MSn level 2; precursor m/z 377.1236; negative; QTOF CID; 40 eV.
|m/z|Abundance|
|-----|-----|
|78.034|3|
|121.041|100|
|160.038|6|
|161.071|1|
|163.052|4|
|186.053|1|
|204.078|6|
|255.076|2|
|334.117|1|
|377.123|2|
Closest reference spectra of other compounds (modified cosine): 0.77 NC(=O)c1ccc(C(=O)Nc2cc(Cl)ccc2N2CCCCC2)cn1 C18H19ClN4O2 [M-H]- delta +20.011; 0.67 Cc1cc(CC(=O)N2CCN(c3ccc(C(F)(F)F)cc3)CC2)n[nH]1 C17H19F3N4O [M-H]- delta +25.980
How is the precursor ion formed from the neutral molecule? [M-H]-
What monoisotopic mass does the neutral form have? 378.1304
Molecular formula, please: C18H17F3N4O2
Parent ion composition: C18H16F3N4O2-
Label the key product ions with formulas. 204.078 C10H10N3O2-; 163.052 C8H7N2O2-; 160.038 C7H5F3N-; 121.041 C6H5N2O-
SMILES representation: NC(=O)c1ccc(C(=O)NC2CCN(c3ccccc3C(F)(F)F)C2)cn1
